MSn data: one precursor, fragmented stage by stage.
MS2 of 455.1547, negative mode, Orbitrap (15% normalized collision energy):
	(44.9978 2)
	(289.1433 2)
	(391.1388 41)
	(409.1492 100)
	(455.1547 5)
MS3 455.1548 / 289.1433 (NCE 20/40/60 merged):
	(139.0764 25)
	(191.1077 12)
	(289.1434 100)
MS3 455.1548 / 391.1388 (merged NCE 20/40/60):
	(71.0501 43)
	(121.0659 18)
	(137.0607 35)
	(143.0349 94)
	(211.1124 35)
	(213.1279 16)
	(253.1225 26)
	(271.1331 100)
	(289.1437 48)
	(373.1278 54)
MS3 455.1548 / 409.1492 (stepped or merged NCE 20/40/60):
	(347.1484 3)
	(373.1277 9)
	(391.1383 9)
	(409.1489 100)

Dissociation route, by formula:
C21H27O11-, minus C4H6O7 gives C17H21O4-
C21H27O11-, minus CH4O3 gives C20H23O8-
C21H27O11-, minus CH2O2 gives C20H25O9-
Adduct: [M+HCOO]-
Formula: C20H26O9
Class: Terpene lactones
Np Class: Terpenoids / Triterpenoids / Quassinoids
Smiles: CC1=CC(=O)C(O)C2(C)C1CC1OC(=O)C(O)C3(O)C4(C)OCC13C2C(O)C4O
Name: Bruceine D
